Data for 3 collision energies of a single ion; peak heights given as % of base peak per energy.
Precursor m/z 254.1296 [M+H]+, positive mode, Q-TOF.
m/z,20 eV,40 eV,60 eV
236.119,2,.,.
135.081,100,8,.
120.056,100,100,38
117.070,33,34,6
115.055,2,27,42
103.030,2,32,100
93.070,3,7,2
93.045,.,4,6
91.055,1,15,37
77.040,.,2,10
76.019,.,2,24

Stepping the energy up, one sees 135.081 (C9H11O+) lose its lead to 103.030 (C6H3N2+).
1. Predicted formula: C15H15N3O
2. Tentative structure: c1cc(NC(C)(CO)c2ccccc2)ncc1C#N
